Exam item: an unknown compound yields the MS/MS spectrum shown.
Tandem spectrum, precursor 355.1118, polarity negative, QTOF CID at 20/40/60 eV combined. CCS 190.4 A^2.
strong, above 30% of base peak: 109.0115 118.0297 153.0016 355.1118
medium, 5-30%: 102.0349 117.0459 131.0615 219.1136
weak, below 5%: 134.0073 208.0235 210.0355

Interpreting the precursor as [M-H]- gives M = 355.1118 + 1.0073, i.e. 356.1191 Da.
Against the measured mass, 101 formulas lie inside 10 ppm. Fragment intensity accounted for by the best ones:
C9H18F2N8O3S 0.0 ppm, 99%
C19H20N2O3S -1.1 ppm, 98%
C14H21ClN6OS +1.3 ppm, 98%
C10H22FN6O3PS -1.4 ppm, 100%
C13H21N6O2PS +1.8 ppm, 100%
Candidate C19H20N2O3S preferred (-1.1 ppm, RDBE 11); candidates such as C13H21N6O2PS achieve the same coverage only with more heteroatom kinds.
Explained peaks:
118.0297 C7H4NO-, loss of C12H15NO2S
109.0115 C6H5S-, loss of C13H14N2O3
102.0349 C7H4N-, loss of C12H15NO3S
The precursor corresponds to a C19H20N2O3S species with structure O=C(NCC(C)(O)COC)c1ccccc1Sc1ccccc1C#N.
